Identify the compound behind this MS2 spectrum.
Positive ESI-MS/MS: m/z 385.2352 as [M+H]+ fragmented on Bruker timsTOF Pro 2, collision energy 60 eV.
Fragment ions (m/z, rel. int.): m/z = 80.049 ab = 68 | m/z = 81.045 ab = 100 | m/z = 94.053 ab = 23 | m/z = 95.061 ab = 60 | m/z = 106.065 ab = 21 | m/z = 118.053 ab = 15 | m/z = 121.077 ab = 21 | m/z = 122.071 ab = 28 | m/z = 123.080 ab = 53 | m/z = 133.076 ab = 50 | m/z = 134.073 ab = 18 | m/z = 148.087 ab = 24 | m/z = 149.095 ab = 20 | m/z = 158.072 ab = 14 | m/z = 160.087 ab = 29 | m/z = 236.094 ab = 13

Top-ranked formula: C20H28N6O2. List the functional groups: amide, tertiary amine, morpholine, pyrrolidine, pyrazole, pyrimidine. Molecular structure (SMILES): Cn1cc(C2CN(Cc3ncccn3)CC2C(=O)N2CCOCC2(C)C)cn1.
